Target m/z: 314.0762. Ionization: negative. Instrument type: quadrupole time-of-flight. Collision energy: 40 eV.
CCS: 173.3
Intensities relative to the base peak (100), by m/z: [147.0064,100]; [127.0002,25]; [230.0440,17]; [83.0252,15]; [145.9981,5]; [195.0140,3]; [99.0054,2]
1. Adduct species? [M-H]-
2. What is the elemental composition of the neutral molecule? C13H12F3N3O3
3. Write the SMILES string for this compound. N(C(=O)c1cc(F)c(F)c(O)c1F)C(CC)c1noc(C)n1
